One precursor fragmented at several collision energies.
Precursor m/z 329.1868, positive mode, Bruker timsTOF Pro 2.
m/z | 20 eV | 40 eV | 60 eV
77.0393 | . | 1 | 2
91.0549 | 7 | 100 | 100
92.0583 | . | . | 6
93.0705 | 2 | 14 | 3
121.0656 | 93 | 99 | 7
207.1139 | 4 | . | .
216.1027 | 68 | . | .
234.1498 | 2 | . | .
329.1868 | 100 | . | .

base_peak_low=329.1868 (C19H25N2O3+); base_peak_high=91.0549 (C7H7+)
adduct	[M+H]+
formula	C19H24N2O3
smiles	COc1ccccc1CN1CC(OC)CC1COc1cccnc1
